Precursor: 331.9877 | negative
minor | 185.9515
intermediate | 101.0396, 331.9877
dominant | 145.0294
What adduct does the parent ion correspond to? [M-H]-
Exact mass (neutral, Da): 332.9959
Formula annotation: C16H9Cl2NO3
Looking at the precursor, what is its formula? C16H8Cl2NO3-
Please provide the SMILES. O=C(Nc1cc(Cl)cc(Cl)c1)c1cc(=O)c2ccccc2o1
Identity: N-(3,5-dichlorophenyl)-4-oxo-4H-chromene-2-carboxamide
Instrument: Orbitrap ID-X, MSn scans merged into one pseudo-MS2
CE: NCE 20/40/45/60 merged
